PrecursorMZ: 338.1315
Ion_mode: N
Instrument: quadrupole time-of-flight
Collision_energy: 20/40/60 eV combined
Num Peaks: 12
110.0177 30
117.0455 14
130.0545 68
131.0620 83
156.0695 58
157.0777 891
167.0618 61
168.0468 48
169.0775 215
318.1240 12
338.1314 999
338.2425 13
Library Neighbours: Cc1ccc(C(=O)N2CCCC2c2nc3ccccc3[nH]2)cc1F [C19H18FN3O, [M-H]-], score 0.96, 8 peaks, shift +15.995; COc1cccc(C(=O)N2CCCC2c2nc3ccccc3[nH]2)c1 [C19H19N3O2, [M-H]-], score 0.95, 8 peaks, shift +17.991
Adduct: [M-H]-
Candidate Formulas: C19H18FN3O2 (+1.4 ppm), C9H19F2N9OS (-4.0 ppm), C14H16F3N7 (-9.3 ppm); 48 CHNOPSFCl formulas within 10 ppm
Formula: C19H18FN3O2
Smiles: C1CCC(c2nc3ccccc3[nH]2)N1C(=O)c1ccc(OC)c(F)c1
